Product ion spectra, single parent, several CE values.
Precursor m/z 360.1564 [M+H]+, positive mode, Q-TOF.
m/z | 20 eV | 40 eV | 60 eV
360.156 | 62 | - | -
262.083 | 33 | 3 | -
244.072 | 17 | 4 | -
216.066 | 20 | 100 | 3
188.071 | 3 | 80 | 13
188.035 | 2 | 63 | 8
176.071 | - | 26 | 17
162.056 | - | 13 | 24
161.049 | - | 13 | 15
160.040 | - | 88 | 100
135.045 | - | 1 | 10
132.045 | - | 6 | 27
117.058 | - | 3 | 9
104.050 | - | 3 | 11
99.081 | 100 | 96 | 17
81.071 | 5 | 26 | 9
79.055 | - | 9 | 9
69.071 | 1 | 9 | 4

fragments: 262.083 C12H12N3O4+, 244.072 C12H10N3O3+, 135.045 C8H7O2+, 99.081 C6H11O+, 81.071 C6H9+
formula: C18H21N3O5
smiles: Cc1c(C(=O)OCC2CCOCC2)nnn1-c1ccc2c(c1)OCCO2
